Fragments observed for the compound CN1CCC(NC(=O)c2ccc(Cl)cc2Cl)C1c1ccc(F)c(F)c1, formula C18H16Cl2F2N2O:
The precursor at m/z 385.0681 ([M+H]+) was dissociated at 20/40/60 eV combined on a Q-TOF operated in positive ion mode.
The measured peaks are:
Large (over 30%): 172.957 196.094 385.069
Medium (5 to 30%): 127.036 133.045 144.961 153.050 194.078
Small (up to 5%): 108.985 164.044 165.051 167.064 179.055 180.062 181.070 182.078
Ion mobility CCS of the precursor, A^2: 189.8
